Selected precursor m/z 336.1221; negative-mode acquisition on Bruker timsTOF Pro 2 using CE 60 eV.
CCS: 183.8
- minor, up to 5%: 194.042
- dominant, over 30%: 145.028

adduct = [M-H]-
neutral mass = 337.1290
candidate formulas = C18H18F3NO2 (+1.2 ppm), C18H24ClNOS (+7.9 ppm), C8H22F2N5O5P (-9.7 ppm); 61 CHNOPSFCl formulas within 10 ppm
formula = C18H18F3NO2
fragments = 145.028 C7H4F3-
smiles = COCc1cccc(C(=O)NC(C)c2ccc(C(F)(F)F)cc2)c1
